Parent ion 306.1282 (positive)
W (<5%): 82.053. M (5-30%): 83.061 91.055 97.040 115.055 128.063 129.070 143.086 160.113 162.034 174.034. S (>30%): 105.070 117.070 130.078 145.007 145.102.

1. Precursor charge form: [M+H]+
2. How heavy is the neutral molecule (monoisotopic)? 305.1198
3. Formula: C15H19N3O2S
4. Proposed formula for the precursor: C15H20N3O2S+
5. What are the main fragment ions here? 145.102 C11H13+; 145.007 C4H5N2O2S+; 105.070 C8H9+
6. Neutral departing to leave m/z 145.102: C4H7N3O2S
7. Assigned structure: Cc1cccc(C2CCCN2S(=O)(=O)c2ccnn2C)c1
8. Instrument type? Bruker timsTOF Pro 2
9. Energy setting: 40 eV
10. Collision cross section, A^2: 165.6
